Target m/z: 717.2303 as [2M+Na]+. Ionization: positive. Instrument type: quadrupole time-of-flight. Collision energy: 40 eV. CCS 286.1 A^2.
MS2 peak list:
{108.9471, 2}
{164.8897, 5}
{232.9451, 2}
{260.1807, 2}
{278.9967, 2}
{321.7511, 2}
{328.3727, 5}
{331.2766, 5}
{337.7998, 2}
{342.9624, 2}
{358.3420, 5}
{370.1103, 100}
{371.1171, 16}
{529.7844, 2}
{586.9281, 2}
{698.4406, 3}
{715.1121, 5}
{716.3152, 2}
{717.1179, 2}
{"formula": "C18H21NO4S", "rdbe": "9"}
